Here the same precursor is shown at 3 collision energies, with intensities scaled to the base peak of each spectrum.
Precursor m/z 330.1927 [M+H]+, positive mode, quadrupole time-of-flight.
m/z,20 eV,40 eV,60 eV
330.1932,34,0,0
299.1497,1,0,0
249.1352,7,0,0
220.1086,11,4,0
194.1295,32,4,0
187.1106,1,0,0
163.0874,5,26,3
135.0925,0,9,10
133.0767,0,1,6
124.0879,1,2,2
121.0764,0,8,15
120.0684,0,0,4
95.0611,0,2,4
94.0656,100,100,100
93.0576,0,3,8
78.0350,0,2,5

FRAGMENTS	220.1086 C11H14N3O2+, 194.1295 C10H16N3O+, 163.0874 C9H11N2O+, 121.0764 C7H9N2+, 94.0656 C6H8N+
FORMULA	C17H23N5O2
SMILES	CN1C(=O)CCC(C(=O)NCc2ccn(C)c2)C1c1nccn1C
